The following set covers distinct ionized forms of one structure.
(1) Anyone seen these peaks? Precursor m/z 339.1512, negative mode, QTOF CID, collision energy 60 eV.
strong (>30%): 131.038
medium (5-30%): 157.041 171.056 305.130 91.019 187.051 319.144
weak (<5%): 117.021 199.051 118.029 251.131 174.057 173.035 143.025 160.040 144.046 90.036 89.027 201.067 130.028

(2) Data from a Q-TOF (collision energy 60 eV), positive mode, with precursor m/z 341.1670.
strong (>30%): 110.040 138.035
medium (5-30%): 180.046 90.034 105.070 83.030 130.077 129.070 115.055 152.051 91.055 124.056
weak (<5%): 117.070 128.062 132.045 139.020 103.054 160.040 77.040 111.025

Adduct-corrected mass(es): 340.1585 from 339.1512 as [M-H]-, 340.1597 from 341.1670 as [M+H]+.
formula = C20H21FN2O2
fragments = from the [M+H]+ precursor, 180.046 C9H7FNO2+, 138.035 C7H5FNO+, 110.040 C6H5FN+, 105.070 C8H9+, 90.034 C6H4N+
smiles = CC(=O)Nc1cc(C(=O)N2CCC(c3ccccc3C)C2)ccc1F
